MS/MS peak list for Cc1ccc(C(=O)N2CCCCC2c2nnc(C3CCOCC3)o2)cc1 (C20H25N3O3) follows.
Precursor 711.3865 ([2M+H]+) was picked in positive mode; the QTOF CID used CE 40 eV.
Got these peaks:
peak_list <- data.frame(mz = c(119.0496, 202.1231, 273.1233, 356.1973),
  int = c(100, 73, 8, 71),
  label = c("C8H7O+", "C13H16NO+", NA, "C20H26N3O3+"))
Ion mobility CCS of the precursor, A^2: 277.9
